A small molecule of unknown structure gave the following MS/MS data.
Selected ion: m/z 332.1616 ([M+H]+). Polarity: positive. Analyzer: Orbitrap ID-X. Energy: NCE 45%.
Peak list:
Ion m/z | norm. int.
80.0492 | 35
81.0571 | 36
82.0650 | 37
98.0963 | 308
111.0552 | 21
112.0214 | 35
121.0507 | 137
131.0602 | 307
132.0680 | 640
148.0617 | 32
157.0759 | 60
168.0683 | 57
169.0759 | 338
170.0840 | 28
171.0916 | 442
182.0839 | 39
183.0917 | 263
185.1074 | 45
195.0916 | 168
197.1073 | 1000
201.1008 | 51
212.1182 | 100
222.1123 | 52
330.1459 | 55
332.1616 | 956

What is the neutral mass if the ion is [M+H]+? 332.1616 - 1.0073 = 331.1543 Da.
Neutral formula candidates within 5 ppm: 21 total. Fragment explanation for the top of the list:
C10H18F5N7 -0.2 ppm, 41%
C18H17N7 -0.7 ppm, 98%
C10H21N9O2S +1.3 ppm, 38%
C17H21N3O4 +3.4 ppm, 93%
C15H18FN7O -4.1 ppm, 97%
C18H17N7 is favoured by the fragmentation data (-0.7 ppm; RDBE 14).
Annotated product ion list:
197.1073 C13H13N2+, loss of C5H5N5
195.0916 C13H11N2+, loss of C5H7N5
183.0917 C12H11N2+, loss of C6H7N5
171.0916 C11H11N2+, loss of C7H7N5
169.0759 C11H9N2+, loss of C7H9N5
131.0602 C8H7N2+, loss of C10H11N5
121.0507 C5H5N4+, loss of C13H13N3
Portions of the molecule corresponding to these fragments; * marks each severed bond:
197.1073 *CCC(CC*)c1ccc2cccnc2n1
195.0916 *CCC(CC*)c1ccc2cccnc2n1
131.0602 *c1ccc2cccnc2n1
121.0507 *c1ccc2nncn2n1
Here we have 2-(1-{[1,2,4]triazolo[4,3-b]pyridazin-6-yl}piperidin-4-yl)-1,8-naphthyridine, C18H17N7, whose SMILES is n1c(N2CCC(c3ccc4cccnc4n3)CC2)ccc2nncn12.
